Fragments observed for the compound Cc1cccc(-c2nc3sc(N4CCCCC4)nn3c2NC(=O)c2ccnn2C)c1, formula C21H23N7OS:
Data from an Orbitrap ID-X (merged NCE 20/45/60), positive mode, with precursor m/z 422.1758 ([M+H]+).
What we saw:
69.0695:11[C5H9+] 109.0392:71[C5H5N2O+] 111.0913:3 119.0487:2 128.0525:13 172.0628:3 254.1161:7 287.1327:5 340.1224:4[C17H18N5OS+] 422.1752:100[C21H24N7OS+]
